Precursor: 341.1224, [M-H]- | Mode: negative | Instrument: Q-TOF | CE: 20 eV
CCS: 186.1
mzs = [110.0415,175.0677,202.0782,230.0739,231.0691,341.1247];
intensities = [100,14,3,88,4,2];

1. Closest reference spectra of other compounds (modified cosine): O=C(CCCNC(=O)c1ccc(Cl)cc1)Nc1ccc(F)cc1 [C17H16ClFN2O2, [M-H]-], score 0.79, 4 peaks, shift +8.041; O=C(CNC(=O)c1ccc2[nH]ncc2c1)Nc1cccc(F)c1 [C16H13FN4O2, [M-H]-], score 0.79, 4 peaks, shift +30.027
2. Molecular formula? C18H16F2N4O
3. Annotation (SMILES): c1cccc(NC(=O)NCc2ccc(-n3ccnc3C)c(F)c2)c1F
4. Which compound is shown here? 3-{[3-fluoro-4-(2-methyl-1H-imidazol-1-yl)phenyl]methyl}-1-(2-fluorophenyl)urea
